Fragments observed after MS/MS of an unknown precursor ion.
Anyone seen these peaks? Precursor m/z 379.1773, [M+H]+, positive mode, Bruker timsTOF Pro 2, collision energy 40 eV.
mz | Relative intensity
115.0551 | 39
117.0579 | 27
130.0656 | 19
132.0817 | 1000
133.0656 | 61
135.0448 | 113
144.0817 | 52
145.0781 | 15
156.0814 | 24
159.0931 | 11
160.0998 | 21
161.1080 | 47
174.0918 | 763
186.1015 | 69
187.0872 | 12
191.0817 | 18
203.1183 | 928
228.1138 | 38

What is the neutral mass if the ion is [M+H]+? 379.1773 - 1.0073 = 378.1700 Da.
Note: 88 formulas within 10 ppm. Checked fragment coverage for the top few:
C14H22N10OS +0.4 ppm, 100%
C18H23FN4O4 -0.8 ppm, 100%
C19H27N2O4P -2.2 ppm, 99%
C21H22N4O3 +2.2 ppm, 100%
Candidate C21H22N4O3 preferred (+2.2 ppm, RDBE 13); candidates such as C14H22N10OS achieve the same coverage only with more heteroatom kinds.
What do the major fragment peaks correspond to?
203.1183 C12H15N2O+, loss of C9H8N2O2
174.0918 C11H12NO+, loss of C10H11N3O2
161.1080 C10H13N2+, loss of C11H10N2O3
144.0817 C10H10N+, loss of C11H13N3O3
133.0656 C9H9O+, loss of C12H14N4O2
132.0817 C9H10N+, loss of C12H13N3O3
115.0551 C9H7+, loss of C12H16N4O3
For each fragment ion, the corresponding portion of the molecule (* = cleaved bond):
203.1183 *CN1CCc2c(cccc2NC(C)=O)C1
174.0918 *CCc1c(C*)cccc1NC(C)=O
161.1080 *CN1CCc2c(cccc2N*)C1
144.0817 *CN1CCc2c(*)cccc2C1
Identified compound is N-(2-{[5-(4-methoxyphenyl)-1,2,4-oxadiazol-3-yl]methyl}-1,2,3,4-tetrahydroisoquinolin-5-yl)acetamide; C21H22N4O3; COc1ccc(-c2nc(CN3CCc4c(cccc4NC(C)=O)C3)no2)cc1
